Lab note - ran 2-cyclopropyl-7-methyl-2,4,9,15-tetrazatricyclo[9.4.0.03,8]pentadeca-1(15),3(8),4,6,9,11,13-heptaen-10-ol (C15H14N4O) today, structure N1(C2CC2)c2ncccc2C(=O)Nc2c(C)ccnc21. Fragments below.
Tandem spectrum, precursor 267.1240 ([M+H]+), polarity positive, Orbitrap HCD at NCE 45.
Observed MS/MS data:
80.0491[28] C5H6N+
107.0601[30] C6H7N2+
161.0708[15] C9H9N2O+
184.0868[9] C11H10N3+
198.0902[12]
225.0777[7] C12H9N4O+
226.0852[100] C12H10N4O+
227.0931[34] C12H11N4O+
249.1148[7] C15H13N4+
251.0934[7] C14H11N4O+
252.1021[6] C14H12N4O+
267.1246[41] C15H15N4O+
